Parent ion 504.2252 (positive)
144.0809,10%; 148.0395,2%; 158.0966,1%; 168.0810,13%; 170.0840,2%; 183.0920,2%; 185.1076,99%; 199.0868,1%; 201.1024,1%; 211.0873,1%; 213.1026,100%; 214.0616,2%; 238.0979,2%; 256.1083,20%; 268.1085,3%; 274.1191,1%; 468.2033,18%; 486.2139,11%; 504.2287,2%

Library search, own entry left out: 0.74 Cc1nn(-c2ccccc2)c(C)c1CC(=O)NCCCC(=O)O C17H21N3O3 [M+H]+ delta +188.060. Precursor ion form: [M+H]+. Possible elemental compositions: C27H29N5O5 (+2.1 ppm), C17H36ClF2N9S2 (-2.5 ppm), C20H32ClF2N9S (+4.2 ppm), C28H30FN5OS (+4.8 ppm); 123 CHNOPSFCl formulas within 5 ppm. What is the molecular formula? C27H29N5O5. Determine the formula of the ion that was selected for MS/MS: C27H30N5O5+. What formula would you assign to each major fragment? 256.1083 C14H14N3O2+; 213.1026 C13H13N2O+; 185.1076 C12H13N2+. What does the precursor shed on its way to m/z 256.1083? C13H16N2O3. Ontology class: Diazanaphthalenes / Benzodiazines. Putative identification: Scequinadoline I. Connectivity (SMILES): CC(C)C1(O)NC(=O)C(CC2(O)c3ccccc3N3C(=O)C(C)(C)NC32)n2c1nc1ccccc1c2=O. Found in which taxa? Pseudallescheria boydii. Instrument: Orbitrap ID-X. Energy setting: NCE 15/20/60 merged.
